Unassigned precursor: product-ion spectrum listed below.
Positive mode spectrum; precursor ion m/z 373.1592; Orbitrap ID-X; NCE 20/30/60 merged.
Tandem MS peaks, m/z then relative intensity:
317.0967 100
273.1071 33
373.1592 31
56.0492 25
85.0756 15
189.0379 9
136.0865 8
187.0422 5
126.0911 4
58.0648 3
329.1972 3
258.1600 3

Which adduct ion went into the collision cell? [M+H]+. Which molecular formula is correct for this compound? C15H19F3N6O2. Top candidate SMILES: CC(C)(C)OC(=O)N1CCN(c2ccc3nnc(C(F)(F)F)n3n2)CC1.
